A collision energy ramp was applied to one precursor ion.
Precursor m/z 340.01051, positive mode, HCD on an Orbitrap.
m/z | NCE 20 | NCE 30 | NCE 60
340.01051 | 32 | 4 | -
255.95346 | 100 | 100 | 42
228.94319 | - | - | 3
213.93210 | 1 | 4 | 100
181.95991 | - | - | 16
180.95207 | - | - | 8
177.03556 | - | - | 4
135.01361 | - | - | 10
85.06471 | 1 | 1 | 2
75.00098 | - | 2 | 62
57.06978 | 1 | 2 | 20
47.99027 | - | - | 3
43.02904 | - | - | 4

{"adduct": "[M+H]+", "formula": "C13H14BrN3OS", "smiles": "CC(C)CC(=O)Nc1nc(-c2ccc(Br)cc2)ns1"}
